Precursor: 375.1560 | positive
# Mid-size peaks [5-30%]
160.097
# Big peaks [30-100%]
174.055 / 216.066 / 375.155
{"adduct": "[M+H]+", "neutral_mass": "374.1478", "formula": "C19H22N2O6", "precursor_ion": "C19H23N2O6+", "fragments": "216.066 C12H10NO3+; 174.055 C10H8NO2+; 160.097 C7H14NO3+", "smiles": "COC(=O)CC1CN(C(=O)CCN2C(=O)c3ccc(C)cc3C2=O)CCO1", "instrument": "Bruker timsTOF Pro 2", "collision_energy": "20 eV", "ccs": "190.6"}
